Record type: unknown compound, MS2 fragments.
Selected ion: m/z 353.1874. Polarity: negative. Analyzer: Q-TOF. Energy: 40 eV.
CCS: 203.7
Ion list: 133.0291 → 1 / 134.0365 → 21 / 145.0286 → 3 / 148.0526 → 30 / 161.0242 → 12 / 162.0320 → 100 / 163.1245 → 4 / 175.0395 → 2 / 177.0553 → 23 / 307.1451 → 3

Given [M-H]-, one obtains M = 353.1874 + 1.0073 = 354.1947 Da.
Of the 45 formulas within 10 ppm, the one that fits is C21H26N2O3 (+0.9 ppm, RDBE 10).
My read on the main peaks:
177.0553 C10H9O3-, loss of C11H16N2
163.1245 C10H15N2-, loss of C11H10O3
148.0526 C9H8O2-, loss of C12H17N2O
134.0365 C8H6O2-, loss of C13H19N2O
All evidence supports C21H26N2O3 with the connectivity C1Oc2ccc(OC)cc2CC1C(=O)Nc1ccc(CCN(C)C)cc1.
